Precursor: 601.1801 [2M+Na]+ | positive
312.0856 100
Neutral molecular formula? C15H15NO5. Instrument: Bruker timsTOF Pro 2. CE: 40 eV. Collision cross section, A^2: 227.0.
